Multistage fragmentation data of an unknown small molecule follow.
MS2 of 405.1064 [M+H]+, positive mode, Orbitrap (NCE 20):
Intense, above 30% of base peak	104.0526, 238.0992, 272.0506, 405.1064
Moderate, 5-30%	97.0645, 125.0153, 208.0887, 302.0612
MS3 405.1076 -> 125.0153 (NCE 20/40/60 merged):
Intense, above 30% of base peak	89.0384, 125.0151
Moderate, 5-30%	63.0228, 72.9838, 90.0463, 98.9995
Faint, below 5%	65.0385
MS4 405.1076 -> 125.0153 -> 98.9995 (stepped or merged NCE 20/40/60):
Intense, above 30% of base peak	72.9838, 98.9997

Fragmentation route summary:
C17H26ClN2O3S2+ -(C10H20N2O3S2)-> C7H6Cl+ -(C2H2)-> C5H4Cl+
Molecular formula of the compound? C17H25ClN2O3S2. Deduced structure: O=S(=O)(Cc1ccccc1Cl)NCC1(N2CCSCC2)CCOCC1.
